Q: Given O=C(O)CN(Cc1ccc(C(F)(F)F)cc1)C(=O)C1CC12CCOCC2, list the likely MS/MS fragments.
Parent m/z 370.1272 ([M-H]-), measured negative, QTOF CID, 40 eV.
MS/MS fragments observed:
MZ|INTENSITY (%)|Ion
123.0808|7|C8H11O-
145.0266|8|C7H4F3-
159.0427|100|C8H6F3-
168.0630|13|C9H8F2N-
194.0421|8|C10H6F2NO-
210.0531|5|C11H7F3N-
214.0482|13|C10H7F3NO-
311.1144|22|C16H16F3NO2-
